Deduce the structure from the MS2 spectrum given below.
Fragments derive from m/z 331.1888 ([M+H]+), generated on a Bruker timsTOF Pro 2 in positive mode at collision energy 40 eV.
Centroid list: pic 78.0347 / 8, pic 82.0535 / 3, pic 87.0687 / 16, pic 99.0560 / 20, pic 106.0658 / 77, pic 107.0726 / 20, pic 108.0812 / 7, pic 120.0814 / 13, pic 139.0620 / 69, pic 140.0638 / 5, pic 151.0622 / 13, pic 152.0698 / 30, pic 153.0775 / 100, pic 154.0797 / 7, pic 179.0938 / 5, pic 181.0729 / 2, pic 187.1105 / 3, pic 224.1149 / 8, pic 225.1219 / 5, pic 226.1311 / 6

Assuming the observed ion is [M+H]+, M is 331.1888 - 1.0073 = 330.1815 Da.
Mass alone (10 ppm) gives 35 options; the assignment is C16H22N6O2, error +3.3 ppm, RDBE 9.
With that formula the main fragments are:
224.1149 C9H14N5O2+, loss of C7H9N
153.0775 C6H9N4O+, loss of C10H14N2O
151.0622 C6H7N4O+, loss of C10H16N2O
139.0620 C5H7N4O+, loss of C11H16N2O
120.0814 C8H10N+, loss of C8H13N5O2
106.0658 C7H8N+, loss of C9H15N5O2
78.0347 C5H4N+, loss of C11H19N5O2
Cleavage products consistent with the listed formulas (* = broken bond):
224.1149 *N1CCn2c(nn(CC(=O)N(C)C)c2=O)C1
153.0775 *Cn1nc2n(c1=O)CCN(*)C2
151.0622 *Cn1nc2n(c1=O)CCN(*)C2
139.0620 *N1CCn2c(nn(*)c2=O)C1
Taken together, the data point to N,N-dimethyl-2-{3-oxo-7-[1-(pyridin-2-yl)ethyl]-2H,3H,5H,6H,7H,8H-[1,2,4]triazolo[4,3-a]pyrazin-2-yl}acetamide (C16H22N6O2; C1Cn2c(nn(CC(=O)N(C)C)c2=O)CN1C(C)c1ccccn1).
